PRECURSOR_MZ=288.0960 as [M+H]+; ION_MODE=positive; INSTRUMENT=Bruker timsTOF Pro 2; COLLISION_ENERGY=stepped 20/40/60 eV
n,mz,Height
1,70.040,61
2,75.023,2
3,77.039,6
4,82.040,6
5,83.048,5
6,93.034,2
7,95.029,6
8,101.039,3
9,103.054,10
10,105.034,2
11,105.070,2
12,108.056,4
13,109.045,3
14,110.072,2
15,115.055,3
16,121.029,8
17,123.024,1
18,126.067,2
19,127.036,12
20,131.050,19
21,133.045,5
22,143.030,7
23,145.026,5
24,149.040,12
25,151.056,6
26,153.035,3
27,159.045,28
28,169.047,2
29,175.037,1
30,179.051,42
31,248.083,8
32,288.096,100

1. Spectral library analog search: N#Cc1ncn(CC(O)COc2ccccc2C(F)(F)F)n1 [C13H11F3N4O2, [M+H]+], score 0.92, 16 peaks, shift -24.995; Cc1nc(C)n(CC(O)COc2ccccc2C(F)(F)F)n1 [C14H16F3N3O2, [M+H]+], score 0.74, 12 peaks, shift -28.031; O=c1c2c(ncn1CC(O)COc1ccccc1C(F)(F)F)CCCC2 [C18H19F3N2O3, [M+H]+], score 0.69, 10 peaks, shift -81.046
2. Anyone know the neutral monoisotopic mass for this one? 287.0882
3. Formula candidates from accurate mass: C12H12F3N3O2 (+2.0 ppm), C17H15ClFN (+3.5 ppm), C18H10FN3 (+9.9 ppm); 33 CHNOPSFCl formulas within 10 ppm
4. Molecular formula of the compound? C12H12F3N3O2
5. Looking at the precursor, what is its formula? C12H13F3N3O2+
6. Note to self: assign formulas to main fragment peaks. 179.051 C10H8FO2+, 131.050 C9H7O+, 127.036 C7H5F2+, 103.054 C8H7+, 70.040 C2H4N3+
7. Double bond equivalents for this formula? 7
8. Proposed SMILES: OC(COc1ccccc1C(F)(F)F)Cn1cnnc1
9. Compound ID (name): 1-(4H-1,2,4-triazol-4-yl)-3-[2-(trifluoromethyl)phenoxy]propan-2-ol
